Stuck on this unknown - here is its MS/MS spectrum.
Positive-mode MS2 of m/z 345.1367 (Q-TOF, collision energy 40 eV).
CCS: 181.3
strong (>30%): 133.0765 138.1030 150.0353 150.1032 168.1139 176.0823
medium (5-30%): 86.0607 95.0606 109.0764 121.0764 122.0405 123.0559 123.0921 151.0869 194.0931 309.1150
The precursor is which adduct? [M+H]+. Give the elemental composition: C17H17FN4O3. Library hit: 2-(5-fluoro-1,2-benzoxazol-3-yl)-N-[(2S,3S)-2-(1-methyl-1H-pyrazol-5-yl)oxolan-3-yl]acetamide. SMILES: C1CC(NC(=O)Cc2noc3ccc(F)cc23)C(c2ccnn2C)O1.
